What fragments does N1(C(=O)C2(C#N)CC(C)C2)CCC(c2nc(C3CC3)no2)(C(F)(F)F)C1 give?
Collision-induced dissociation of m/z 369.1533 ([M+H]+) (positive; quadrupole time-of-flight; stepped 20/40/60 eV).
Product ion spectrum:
65.039 (0.035) [C5H5+]
67.055 (0.207) [C5H7+]
77.039 (0.043) [C6H5+]
94.065 (0.442) [C6H8N+]
118.047 (0.032) [C5H6F2N+]
122.060 (0.097) [C7H8NO+]
137.021 (0.064)
146.041 (0.181) [C6H6F2NO+]
166.048 (0.029) [C6H7F3NO+]
259.106 (0.258) [C12H14F3N2O+]
287.101 (0.189) [C13H14F3N2O2+]
369.154 (1.000) [C17H20F3N4O2+]
